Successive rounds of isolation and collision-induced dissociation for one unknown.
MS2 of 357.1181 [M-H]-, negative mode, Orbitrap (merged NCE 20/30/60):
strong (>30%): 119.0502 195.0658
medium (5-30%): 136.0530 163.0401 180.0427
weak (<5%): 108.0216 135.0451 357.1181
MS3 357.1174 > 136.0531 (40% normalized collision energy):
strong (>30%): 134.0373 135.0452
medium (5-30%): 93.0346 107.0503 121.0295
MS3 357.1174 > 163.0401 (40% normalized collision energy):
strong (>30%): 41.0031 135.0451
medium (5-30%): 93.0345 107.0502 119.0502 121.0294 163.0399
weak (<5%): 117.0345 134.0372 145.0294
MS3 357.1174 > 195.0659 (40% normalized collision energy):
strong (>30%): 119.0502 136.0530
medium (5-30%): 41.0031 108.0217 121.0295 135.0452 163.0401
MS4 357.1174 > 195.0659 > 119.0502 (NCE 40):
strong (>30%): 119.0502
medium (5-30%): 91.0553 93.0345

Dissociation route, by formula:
C16H21O9- -(C8H13O7)-> C8H8O2-
C16H21O9- -(C7H14O6)-> C9H7O3-
C16H21O9- -(C6H10O5)-> C10H11O4- -(C2H4O3)-> C8H7O-
Q: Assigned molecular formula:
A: C16H22O9
Q: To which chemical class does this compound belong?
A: Organooxygen compounds / Carbohydrates and carbohydrate conjugates
Q: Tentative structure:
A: COc1c(CCC(=O)O)cccc1OC1OC(CO)C(O)C(O)C1O
